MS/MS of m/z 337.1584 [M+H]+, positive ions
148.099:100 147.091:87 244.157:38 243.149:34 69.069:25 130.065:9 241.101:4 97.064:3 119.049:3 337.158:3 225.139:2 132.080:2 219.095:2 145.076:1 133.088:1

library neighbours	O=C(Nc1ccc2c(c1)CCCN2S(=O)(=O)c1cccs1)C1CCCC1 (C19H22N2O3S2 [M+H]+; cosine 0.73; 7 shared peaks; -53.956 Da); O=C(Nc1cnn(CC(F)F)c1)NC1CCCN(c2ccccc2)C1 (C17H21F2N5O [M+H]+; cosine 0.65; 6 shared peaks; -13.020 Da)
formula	C17H24N2O3S
precursor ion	C17H25N2O3S+
fragments	244.157 C15H20N2O+; 148.099 C9H12N2+; 147.091 C9H11N2+
rdbe	7
groups	amide, aniline nitrogen, sulfonamide, benzene ring
smiles	CCS(=O)(=O)N1CCCc2ccc(NC(=O)C3CCCC3)cc21
instrument	Orbitrap ID-X
collision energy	NCE 45
